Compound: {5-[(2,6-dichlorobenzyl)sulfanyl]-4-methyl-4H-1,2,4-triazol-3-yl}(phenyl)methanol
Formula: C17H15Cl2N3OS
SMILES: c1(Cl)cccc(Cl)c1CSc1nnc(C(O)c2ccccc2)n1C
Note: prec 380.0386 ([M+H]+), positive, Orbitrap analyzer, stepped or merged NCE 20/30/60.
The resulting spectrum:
m/z 158.976, 100 <C7H5Cl2+> / 203.051, 58 <C10H9N3S+> / 380.039, 53 <C17H16Cl2N3OS+> / 362.028, 26 <C17H14Cl2N3S+> / 145.076, 14 / 144.068, 14 / 117.057, 8 / 115.020, 7 <C3H5N3S+> / 131.073, 7 / 273.997, 5 <C10H10Cl2N3S+> / 123.000, 4 <C7H4Cl+> / 162.025, 3 / 91.054, 3 <C7H7+> / 146.060, 3 / 327.059, 2 <C17H14ClN3S+> / 202.043, 2 <C10H8N3S+>
